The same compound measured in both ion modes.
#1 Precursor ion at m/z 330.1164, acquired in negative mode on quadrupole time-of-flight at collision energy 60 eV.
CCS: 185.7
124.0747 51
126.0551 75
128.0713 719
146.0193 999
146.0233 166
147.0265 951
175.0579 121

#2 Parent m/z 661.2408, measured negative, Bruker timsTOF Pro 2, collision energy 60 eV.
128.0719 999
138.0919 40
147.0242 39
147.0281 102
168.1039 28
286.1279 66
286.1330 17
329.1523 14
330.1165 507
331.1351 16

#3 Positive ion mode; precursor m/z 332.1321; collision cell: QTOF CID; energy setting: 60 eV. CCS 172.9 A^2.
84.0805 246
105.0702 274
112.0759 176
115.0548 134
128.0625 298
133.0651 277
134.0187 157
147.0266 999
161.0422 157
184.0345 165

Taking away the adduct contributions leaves 331.1237 from 330.1164 as [M-H]-; 331.1240 from 661.2408 as [2M-H]-; 331.1248 from 332.1321 as [M+H]+.
Formula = C18H21NO3S
Fragments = from the [M-H]- precursor, 175.0579 C11H11S-, 147.0265 C9H7S-, 146.0193 C9H6S-, 128.0713 C6H10NO2-, 126.0551 C6H8NO2-
Smiles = C1(C(=O)O)CCN(C(=O)CCCc2csc3ccccc23)CC1
